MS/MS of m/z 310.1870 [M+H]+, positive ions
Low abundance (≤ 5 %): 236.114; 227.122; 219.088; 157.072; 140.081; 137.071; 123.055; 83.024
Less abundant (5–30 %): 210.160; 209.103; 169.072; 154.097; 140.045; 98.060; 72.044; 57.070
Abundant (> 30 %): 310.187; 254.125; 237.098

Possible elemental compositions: C12H25F2N5S (-0.5 ppm), C14H23N5O3 (-1.2 ppm), C9H24ClN9O (+1.6 ppm), C13H27NO7 (+3.1 ppm); 7 CHNOPSFCl formulas within 5 ppm. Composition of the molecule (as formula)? C14H23N5O3. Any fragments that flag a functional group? 57.070 = butyl cation. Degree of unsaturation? 6. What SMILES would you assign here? COc1nc(OC)nc(N2CCC(C(=O)NC(C)(C)C)C2)n1. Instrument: Orbitrap ID-X. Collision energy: NCE 45.
